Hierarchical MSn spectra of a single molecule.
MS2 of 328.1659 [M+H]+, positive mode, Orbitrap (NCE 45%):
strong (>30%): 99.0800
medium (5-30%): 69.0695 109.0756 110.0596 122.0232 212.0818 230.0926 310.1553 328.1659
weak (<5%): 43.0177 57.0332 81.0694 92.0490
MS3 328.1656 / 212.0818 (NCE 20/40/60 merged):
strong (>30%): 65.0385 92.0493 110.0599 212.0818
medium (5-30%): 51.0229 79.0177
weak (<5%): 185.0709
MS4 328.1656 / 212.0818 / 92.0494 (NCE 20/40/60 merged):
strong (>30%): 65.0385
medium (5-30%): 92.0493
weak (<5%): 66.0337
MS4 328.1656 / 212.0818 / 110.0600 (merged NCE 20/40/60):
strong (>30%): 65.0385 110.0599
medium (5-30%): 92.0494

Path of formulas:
C18H22N3O3+, minus C6H12O2 gives C12H10N3O+, minus C6H4N2O gives C6H6N+
C18H22N3O3+, minus C6H12O2 gives C12H10N3O+, minus C6H2N2 gives C6H8NO+
1. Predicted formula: C18H21N3O3
2. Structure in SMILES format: Cc1cccc(NC(=O)c2ccc(OCC3CCOCC3)nc2)n1
